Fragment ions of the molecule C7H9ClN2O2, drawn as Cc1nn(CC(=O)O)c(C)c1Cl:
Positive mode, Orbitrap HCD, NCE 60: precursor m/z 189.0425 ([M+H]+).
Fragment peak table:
mz,intensity
42.0337,66
48.9837,92
74.9992,44
80.0491,66
81.0570,70
95.0488,37
102.0102,58
143.0367,100
